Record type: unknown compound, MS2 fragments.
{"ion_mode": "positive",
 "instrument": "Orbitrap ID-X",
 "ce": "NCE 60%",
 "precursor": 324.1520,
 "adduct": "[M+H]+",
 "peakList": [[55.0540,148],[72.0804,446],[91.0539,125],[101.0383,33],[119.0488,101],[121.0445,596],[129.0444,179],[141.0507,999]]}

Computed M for [M+H]+: 324.1520 - 1.0073 = 323.1447
20 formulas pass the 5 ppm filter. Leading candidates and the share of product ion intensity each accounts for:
C7H21F3N7O2P +0.2 ppm, 87%
C16H19F2N3O2 +0.6 ppm, 100%
C9H19F2N9S -1.5 ppm, 88%
C11H17N9O3 -2.2 ppm, 77%
The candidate C16H19F2N3O2 wins on explained fragment intensity; error +0.6 ppm, RDBE 8.
Fragment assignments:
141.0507 C8H7F2+, loss of C8H13N3O2
121.0445 C8H6F+, loss of C8H14FN3O2
91.0539 C7H7+, loss of C9H13F2N3O2; benzyl/tropylium
72.0804 C4H10N+, loss of C12H10F2N2O2
55.0540 C4H7+, loss of C12H13F2N3O2
These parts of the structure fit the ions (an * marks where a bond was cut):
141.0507 *C(C)c1c(F)cccc1F
72.0804 *NC(*)C(C)C
55.0540 *C(*)C(C)C
These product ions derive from Cc1noc(C(NC(=O)C(C)c2c(F)cccc2F)C(C)C)n1, molecular formula C16H19F2N3O2.
